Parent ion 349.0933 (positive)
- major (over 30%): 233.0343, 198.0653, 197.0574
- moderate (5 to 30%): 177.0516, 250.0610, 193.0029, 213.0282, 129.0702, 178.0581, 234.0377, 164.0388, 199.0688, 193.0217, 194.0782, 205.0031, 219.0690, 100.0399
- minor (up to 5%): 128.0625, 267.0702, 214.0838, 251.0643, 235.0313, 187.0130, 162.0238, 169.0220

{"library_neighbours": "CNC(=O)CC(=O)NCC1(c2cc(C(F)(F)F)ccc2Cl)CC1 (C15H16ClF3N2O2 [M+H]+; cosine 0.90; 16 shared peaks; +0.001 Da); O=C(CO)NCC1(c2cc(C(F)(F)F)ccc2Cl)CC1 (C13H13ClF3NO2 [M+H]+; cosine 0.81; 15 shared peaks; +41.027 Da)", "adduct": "[M+H]+", "formula": "C15H16ClF3N2O2", "fragments": "250.0610 C11H12ClF3N+; 198.0653 C11H9F3+; 197.0574 C11H8F3+; 193.0029 C8H5ClF3+; 177.0516 C11H7F2+", "name": "N-({1-[2-chloro-5-(trifluoromethyl)phenyl]cyclopropyl}methyl)-2-acetamidoacetamide", "smiles": "CC(=O)NCC(=O)NCC1(c2cc(C(F)(F)F)ccc2Cl)CC1", "instrument": "Bruker timsTOF Pro 2", "collision_energy": "40 eV", "ccs": "172.3"}
